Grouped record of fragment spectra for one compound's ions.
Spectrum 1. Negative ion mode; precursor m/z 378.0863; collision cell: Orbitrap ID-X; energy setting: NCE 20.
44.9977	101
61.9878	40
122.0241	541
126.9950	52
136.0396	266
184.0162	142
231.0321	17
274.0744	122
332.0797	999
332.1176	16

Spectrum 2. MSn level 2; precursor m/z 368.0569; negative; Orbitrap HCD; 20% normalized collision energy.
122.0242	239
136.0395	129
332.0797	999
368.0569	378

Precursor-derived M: 333.0881 from 378.0863 as [M+HCOO]-, 333.0875 from 368.0569 as [M+Cl]-.
Formula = C16H16ClN3O3
Fragments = from the [M+HCOO]- precursor, 332.0797 C16H15ClN3O3-, 126.9950 C6H4ClO-
Smiles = O=C(COc1ccccc1Cl)NCCNC(=O)c1cccnc1
